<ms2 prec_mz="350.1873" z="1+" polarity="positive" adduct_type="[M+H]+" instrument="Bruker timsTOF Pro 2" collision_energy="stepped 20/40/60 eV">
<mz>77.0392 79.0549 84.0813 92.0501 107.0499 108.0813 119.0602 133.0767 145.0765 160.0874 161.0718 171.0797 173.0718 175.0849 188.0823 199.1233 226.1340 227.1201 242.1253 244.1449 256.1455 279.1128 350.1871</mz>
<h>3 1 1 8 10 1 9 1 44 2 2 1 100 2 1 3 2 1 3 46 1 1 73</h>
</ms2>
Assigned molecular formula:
C21H23N3O2
Contained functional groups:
tertiary amine, benzene ring, pyridine, pyrimidine
Please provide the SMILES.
Cc1cccn2c(=O)cc(CN3Cc4ccccc4OC(C)(C)C3)nc12
